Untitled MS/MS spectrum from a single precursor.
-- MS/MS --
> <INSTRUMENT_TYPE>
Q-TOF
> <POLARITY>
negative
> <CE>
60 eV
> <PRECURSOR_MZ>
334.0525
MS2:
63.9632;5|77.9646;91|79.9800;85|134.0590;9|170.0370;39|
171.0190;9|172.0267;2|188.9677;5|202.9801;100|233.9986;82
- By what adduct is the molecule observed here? [M-H]-
- Formula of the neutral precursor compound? C13H18ClNO5S
- What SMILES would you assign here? COCc1cc(Cl)cc(S(=O)(=O)NC(C(=O)O)C(C)C)c1
